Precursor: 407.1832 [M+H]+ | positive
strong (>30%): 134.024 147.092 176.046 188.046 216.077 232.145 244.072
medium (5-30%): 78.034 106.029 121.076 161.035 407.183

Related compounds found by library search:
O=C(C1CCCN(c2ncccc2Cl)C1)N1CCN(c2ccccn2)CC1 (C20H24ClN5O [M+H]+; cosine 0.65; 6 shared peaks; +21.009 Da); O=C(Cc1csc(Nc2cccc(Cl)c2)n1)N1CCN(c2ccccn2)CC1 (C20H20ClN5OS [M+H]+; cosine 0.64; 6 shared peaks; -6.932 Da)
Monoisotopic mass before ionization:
406.1753
Which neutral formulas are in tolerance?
C21H22N6O3 (+1.4 ppm), C15H32FO9P (-2.2 ppm), C18H34ClF3S2 (+4.1 ppm); 71 CHNOPSFCl formulas within 5 ppm
So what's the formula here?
C21H22N6O3
Neutral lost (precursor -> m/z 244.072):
C9H13N3
Assign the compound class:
Diazinanes / Piperazines
Canonical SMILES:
O=C(CCCn1ncn2c(cc3occc32)c1=O)N1CCN(c2ccccn2)CC1
What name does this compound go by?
7-{4-OXO-4-[4-(2-PYRIDYL)PIPERAZINO]BUTYL}FURO[2',3':4,5]PYRROLO[1,2-D][1,2,4]TRIAZIN-8(7H)-ONE
MS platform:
Orbitrap ID-X, MSn scans merged into one pseudo-MS2
Collision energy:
stepped or merged NCE 20/30/40/60
